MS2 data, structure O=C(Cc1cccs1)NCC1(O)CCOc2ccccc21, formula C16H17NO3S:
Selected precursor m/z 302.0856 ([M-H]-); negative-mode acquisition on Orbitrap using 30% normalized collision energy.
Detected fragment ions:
HIGH [30-100%]: 178.0863 [C10H12NO2-], 150.0552 [C8H8NO2-]
MID [5-30%]: 274.0535 [C14H12NO3S-], 147.0443 [C9H7O2-], 41.9980 [CNO-]
